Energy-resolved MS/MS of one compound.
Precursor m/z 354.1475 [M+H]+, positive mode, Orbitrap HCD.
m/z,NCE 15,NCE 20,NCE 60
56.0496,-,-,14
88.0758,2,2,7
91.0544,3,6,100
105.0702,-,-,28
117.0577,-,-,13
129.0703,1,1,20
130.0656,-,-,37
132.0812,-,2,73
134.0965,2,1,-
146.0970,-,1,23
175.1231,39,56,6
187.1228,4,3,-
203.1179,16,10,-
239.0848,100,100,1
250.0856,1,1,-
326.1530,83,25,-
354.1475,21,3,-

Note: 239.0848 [C11H15N2O2S+] is the top peak at low CE, replaced by 91.0544 [C7H7+] once the energy is high.
1. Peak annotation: 326.1530 C15H24N3O3S+, 239.0848 C11H15N2O2S+, 203.1179 C12H15N2O+, 175.1231 C11H15N2+, 146.0970 C10H12N+, 132.0812 C9H10N+, 130.0656 C9H8N+, 129.0703 C10H9+
2. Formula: C16H23N3O4S
3. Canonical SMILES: O=S(=O)(N1CCOCC1)N1CCCNC(=O)C1Cc1ccccc1
4. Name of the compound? 3-benzyl-4-(morpholine-4-sulfonyl)-1,4-diazepan-2-one
